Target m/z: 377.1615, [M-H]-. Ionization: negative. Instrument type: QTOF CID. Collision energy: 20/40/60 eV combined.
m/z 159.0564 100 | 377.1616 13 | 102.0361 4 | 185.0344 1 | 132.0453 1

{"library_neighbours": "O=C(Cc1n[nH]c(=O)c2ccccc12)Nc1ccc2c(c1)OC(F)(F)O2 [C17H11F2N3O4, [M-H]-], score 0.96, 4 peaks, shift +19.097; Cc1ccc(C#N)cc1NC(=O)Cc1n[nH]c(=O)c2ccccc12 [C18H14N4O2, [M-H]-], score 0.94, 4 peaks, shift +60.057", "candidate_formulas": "C13H23F5N4O3 (-0.7 ppm), C21H22N4O3 (-1.1 ppm), C16H23ClN8O (+1.2 ppm); 86 CHNOPSFCl formulas within 10 ppm", "formula": "C21H22N4O3", "precursor_ion": "C21H21N4O3-", "rdbe": "13", "smiles": "N(C(=O)Cc1n[nH]c(=O)c2ccccc12)c1ccc(CN2CCOCC2)cc1"}
